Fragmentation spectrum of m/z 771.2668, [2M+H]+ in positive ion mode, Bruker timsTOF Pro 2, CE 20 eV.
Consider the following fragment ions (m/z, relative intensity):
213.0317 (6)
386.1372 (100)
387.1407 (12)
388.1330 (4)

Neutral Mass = 385.1292
Precursor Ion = C36H49Cl2N2O12+
Fragments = 386.1372 C18H25ClNO6+, 213.0317 C10H10ClO3+
Formula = C18H24ClNO6
Rdbe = 7
Groups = carboxylic acid; amide; methoxy; benzene ring; aryl chloride
Smiles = CCOc1c(Cl)cc(C(=O)N(CCC(=O)O)C2CCOCC2)cc1OC
